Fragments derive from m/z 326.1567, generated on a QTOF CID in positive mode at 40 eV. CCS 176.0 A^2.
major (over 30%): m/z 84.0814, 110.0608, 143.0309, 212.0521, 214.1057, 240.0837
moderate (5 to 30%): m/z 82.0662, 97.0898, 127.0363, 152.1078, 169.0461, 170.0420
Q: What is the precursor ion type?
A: [M+H]+
Q: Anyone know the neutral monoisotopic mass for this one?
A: 325.1489
Q: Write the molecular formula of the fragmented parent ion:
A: C17H22F2NO3+
Q: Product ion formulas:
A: 240.0837 C12H12F2NO2+; 214.1057 C11H14F2NO+; 212.0521 C10H8F2NO2+; 143.0309 C7H5F2O+; 84.0814 C5H10N+
Q: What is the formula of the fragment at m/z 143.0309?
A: C7H5F2O+
Q: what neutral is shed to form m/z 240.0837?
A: C5H10O
Q: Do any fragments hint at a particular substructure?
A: 84.0814 = tetrahydropyridinium (piperidine type)
Q: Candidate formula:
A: C17H21F2NO3
Q: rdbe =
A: 7
Q: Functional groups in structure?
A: amide; benzene ring; piperidine; aryl fluoride
Q: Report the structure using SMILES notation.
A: O=C(CCC1CCO1)N1CCC(Oc2ccc(F)cc2F)CC1
